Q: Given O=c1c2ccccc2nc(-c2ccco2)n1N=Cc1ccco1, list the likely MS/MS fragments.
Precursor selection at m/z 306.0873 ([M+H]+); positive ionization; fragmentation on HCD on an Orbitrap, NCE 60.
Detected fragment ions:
# >30%
185.071 [C11H9N2O+], 213.066 [C12H9N2O2+]
# 5-30%
82.029, 92.049, 94.029 [C5H4NO+], 95.013, 130.065, 145.040 [C8H5N2O+], 157.076, 158.060, 170.060, 184.063 [C11H8N2O+], 195.055 [C12H7N2O+]
# <5%
95.049, 120.044, 167.060 [C11H7N2+]
